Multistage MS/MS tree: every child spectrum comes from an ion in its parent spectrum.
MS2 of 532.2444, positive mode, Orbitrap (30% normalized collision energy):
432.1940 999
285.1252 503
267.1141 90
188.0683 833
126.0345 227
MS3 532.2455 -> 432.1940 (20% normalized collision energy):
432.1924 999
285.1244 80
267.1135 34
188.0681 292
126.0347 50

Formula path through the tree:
C25H39N3NaO6S+ -(C3H9NaO2)-> C22H30N3O4S+
What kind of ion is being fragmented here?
[M+Na]+
Q: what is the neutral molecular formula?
C25H39N3O6S
So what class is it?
Amino acids, peptides, and analogues
Structure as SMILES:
CSCCC(NC(=O)OC(C)(C)C)C(=O)NC(CC(C)C)C(=O)NC(Cc1ccccc1)C(=O)O
Identity:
Boc-Met-Leu-Phe-OH
